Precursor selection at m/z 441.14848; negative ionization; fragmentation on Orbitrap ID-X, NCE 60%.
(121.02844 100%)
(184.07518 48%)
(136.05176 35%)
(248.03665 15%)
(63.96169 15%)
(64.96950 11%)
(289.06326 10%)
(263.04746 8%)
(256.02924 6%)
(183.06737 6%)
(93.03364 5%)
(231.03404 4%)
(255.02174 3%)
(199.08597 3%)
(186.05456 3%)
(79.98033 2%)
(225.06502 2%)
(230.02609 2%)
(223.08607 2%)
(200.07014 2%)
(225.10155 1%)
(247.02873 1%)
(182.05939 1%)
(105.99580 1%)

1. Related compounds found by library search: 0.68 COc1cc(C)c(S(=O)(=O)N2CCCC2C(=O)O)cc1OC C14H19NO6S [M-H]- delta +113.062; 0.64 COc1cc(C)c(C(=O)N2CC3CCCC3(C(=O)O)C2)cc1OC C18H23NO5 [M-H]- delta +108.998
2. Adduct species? [M-H]-
3. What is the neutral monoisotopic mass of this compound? 442.1562
4. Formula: C23H26N2O5S
5. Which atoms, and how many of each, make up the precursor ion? C23H25N2O5S-
6. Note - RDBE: 12
7. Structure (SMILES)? c1(C)cc(=O)n2c3c(cc(S(=O)(=O)NC(C)Cc4ccc(OC)c(OC)c4)cc13)CC2
